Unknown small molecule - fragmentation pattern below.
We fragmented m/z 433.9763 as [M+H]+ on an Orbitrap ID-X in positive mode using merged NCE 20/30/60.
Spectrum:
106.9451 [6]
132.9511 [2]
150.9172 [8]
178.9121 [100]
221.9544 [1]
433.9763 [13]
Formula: C16H11Cl2F2N3OS2
Smiles: O=C(c1cc(Cl)sc1Cl)N1CCN(c2nc3c(F)cc(F)cc3s2)CC1
